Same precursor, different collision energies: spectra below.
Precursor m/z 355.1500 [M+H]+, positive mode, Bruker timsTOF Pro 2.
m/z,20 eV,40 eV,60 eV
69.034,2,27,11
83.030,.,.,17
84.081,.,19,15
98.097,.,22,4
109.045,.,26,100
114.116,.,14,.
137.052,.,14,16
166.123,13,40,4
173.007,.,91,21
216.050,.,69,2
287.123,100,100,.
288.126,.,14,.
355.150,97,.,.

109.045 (C7H6F+) becomes the base peak at high energy, while 287.123 (C13H20FN2O2S+) holds that role at low energy.
1. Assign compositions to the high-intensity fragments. 287.123 C13H20FN2O2S+, 216.050 C9H11FNO2S+, 173.007 C7H6FO2S+, 166.123 C10H16NO+, 114.116 C6H14N2+, 109.045 C7H6F+, 98.097 C6H12N+, 84.081 C5H10N+
2. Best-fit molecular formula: C17H23FN2O3S
3. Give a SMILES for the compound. Cc1cccc(F)c1S(=O)(=O)N1CCN(C(=O)C2CC2)CC1(C)C
